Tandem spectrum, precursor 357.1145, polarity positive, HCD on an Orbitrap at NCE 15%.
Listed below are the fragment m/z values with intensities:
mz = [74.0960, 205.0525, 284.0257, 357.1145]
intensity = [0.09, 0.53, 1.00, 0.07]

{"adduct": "[M+H]+", "formula": "C15H21ClN4O2S", "smiles": "CCN(CC)S(=O)(=O)NC(c1ccc(Cl)cc1)c1nccn1C"}
